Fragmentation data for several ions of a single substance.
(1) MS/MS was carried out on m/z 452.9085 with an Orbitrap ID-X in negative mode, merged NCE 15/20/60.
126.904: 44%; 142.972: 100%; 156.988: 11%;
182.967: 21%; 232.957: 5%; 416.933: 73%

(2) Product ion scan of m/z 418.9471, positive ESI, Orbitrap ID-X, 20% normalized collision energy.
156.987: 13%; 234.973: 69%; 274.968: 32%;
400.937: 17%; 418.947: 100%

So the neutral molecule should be 417.9391 from 452.9085 as [M+Cl]-; 417.9398 from 418.9471 as [M+H]+.
Question: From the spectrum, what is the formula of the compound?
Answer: C14H12ClIN2OS
Question: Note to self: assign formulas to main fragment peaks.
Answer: from the [M+Cl]- precursor, 156.988 C7H6ClS-; 142.972 C6H4ClS-; 126.904 I-
Question: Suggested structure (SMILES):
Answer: Cc1cc(I)cnc1NC(=O)CSc1ccc(Cl)cc1
Question: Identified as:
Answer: 2-[(4-chlorophenyl)sulfanyl]-N-(5-iodo-3-methyl-2-pyridinyl)acetamide
